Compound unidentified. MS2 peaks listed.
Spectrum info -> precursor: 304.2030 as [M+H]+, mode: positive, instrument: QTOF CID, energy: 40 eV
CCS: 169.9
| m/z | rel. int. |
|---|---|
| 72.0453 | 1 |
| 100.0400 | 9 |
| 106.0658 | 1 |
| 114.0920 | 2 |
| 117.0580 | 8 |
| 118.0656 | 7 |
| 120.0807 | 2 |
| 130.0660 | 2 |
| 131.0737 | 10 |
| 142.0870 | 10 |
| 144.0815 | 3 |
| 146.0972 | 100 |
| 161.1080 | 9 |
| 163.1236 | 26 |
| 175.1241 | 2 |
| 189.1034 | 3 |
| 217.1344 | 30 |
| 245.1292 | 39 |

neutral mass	303.1947
precursor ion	C17H26N3O2+
fragments	245.1292 C14H17N2O2+; 217.1344 C13H17N2O+; 163.1236 C10H15N2+; 161.1080 C10H13N2+; 146.0972 C10H12N+; 142.0870 C7H12NO2+; 131.0737 C9H9N+; 100.0400 C4H6NO2+
formula	C17H25N3O2
rdbe	7
groups	amide, pyridine, piperidine
smiles	c1ccc(C2CCN(C(=O)CCC(=O)NCCC)CC2)nc1
